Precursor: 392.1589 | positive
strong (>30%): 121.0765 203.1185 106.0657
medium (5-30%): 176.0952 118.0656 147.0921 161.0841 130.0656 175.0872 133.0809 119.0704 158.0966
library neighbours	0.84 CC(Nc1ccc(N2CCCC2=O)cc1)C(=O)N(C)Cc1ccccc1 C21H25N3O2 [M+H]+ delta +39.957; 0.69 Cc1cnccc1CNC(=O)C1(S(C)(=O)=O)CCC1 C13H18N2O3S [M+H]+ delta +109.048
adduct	[M+H]+
formula	C20H20F3N3O2
fragments	158.0966 C11H12N+; 147.0921 C9H11N2+; 130.0656 C9H8N+; 121.0765 C7H9N2+; 118.0656 C8H8N+
rdbe	11
smiles	CC(Nc1ccc(N2CCCC2=O)cc1)C(=O)Nc1ccccc1C(F)(F)F
instrument	Bruker timsTOF Pro 2
collision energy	60 eV
ccs	196.2
